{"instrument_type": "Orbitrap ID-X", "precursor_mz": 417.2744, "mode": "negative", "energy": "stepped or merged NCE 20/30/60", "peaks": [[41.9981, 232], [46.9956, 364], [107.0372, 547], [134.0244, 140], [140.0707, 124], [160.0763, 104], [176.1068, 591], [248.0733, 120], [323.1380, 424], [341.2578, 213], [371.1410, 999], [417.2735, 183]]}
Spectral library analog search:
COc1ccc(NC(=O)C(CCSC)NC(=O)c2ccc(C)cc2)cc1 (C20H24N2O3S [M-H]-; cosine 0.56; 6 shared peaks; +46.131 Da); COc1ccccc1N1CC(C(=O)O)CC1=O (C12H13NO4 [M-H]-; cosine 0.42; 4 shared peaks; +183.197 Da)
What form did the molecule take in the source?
[M-H]-
Exact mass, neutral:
418.2832
Which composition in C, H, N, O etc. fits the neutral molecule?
C24H38N2O4
Are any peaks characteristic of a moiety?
41.9981 = cyanate
Q: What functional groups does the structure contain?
ester; amide; methoxy; benzene ring
Write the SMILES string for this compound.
COC(=O)C(CC(C)C)NC(=O)C(CC(C)C)NC(=O)c1ccc(C(C)(C)C)cc1
